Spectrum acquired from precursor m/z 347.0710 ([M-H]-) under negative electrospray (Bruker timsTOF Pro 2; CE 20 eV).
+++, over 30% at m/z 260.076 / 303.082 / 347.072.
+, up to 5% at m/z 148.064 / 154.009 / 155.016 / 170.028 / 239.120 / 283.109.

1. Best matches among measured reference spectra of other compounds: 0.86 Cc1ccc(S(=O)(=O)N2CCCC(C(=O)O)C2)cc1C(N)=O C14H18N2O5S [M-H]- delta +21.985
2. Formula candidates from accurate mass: C16H22ClFOS2 (-0.5 ppm), C16H16N2O5S (+0.8 ppm), C20H8N6O (+6.7 ppm), C13H18Cl2N4O3 (+7.7 ppm), C13H17ClF4O4 (+9.0 ppm); 113 CHNOPSFCl formulas within 10 ppm
3. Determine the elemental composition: C16H16N2O5S
4. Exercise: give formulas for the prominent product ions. 303.082 C15H15N2O3S-, 260.076 C14H14NO2S-
5. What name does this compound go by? 4-[(4-carbamoyl-2-methylphenyl)sulfamoyl]-2-methylbenzoic acid
6. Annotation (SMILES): Cc1cc(C(N)=O)ccc1NS(=O)(=O)c1ccc(C(=O)O)c(C)c1
